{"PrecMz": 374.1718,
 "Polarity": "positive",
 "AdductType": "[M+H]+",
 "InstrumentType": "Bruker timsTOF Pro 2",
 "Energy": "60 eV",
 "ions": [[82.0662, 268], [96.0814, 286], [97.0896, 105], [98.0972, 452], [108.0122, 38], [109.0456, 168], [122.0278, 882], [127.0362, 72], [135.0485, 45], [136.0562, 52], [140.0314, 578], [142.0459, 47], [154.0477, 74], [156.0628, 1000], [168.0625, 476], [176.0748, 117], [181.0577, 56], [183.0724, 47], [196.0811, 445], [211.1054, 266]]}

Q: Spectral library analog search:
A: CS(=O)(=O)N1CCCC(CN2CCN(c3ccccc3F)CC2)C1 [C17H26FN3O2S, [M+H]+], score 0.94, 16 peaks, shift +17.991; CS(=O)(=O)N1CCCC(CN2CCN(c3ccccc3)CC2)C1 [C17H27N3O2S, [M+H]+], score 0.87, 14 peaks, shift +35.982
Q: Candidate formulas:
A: C14H26F3N3O3S (-0.5 ppm), C25H21F2N (+0.9 ppm), C17H25F2N3O2S (+2.6 ppm), C19H23F4NO2 (-5.3 ppm), C12H23F4N7S (-7.1 ppm); 74 CHNOPSFCl formulas within 10 ppm
Q: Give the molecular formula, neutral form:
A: C17H25F2N3O2S
Q: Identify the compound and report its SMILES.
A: CS(=O)(=O)N1CCCC(CN2CCN(c3cc(F)ccc3F)CC2)C1
